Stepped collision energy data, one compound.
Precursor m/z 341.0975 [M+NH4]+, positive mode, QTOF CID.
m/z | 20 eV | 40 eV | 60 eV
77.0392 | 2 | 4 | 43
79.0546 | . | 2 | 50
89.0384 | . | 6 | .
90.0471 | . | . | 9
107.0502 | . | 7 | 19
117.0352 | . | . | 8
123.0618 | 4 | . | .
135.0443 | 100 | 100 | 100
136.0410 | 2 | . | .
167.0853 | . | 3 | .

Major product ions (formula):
135.0443 C8H7O2+; 79.0546 C6H7+
Identify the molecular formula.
C15H14FNO4S
Annotated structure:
Cc1cccc(F)c1S(=O)(=O)NCc1cccc(C(=O)O)c1
